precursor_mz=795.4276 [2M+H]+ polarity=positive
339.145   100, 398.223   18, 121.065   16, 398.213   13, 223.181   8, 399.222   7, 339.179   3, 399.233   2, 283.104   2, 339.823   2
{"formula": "C21H27N5O3", "fragments": "339.145 C18H19N4O3+, 121.065 C8H9O+", "smiles": "CN(C)CCN(Cc1cccc(OC)c1)C(=O)c1cnc2c(cnn2C)c1OC", "instrument": "Bruker timsTOF Pro 2", "collision_energy": "20/40/60 eV combined", "ccs": "273.0"}
